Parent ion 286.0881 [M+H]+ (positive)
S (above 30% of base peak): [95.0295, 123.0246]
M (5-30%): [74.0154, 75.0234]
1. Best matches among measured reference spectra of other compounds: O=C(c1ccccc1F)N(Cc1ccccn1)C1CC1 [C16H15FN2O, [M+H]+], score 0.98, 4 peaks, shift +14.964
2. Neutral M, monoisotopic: 285.0801
3. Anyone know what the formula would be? C16H12FNO3
4. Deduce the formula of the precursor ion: C16H13FNO3+
5. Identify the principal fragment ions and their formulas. 123.0246 C7H4FO+; 95.0295 C6H4F+; 75.0234 C6H3+; 74.0154 C6H2+
6. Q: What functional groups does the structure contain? carboxylic acid; amide; benzene ring; aryl fluoride
7. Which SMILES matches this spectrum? C(=O)(c1ccccc1F)N1CCc2cc(C(=O)O)ccc21
8. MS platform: Bruker timsTOF Pro 2
9. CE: 60 eV
10. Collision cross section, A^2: 162.7
